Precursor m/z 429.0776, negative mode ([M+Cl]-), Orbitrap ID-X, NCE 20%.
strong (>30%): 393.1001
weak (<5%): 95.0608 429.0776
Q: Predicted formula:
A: C18H17F3N4OS
Q: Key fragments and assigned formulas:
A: 393.1001 C18H16F3N4OS-
Q: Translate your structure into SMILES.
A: Cc1cc(C)n(C(CNC(=O)c2ccc(C(F)(F)F)nc2)c2ccsc2)n1
